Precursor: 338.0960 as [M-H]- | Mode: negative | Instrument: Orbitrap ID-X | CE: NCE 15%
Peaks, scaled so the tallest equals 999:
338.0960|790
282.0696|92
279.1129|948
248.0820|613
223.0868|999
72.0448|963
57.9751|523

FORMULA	C18H17N3O2S
SMILES	CCC(=O)NC(=S)Nc1ccc(-c2nc3cc(C)ccc3o2)cc1
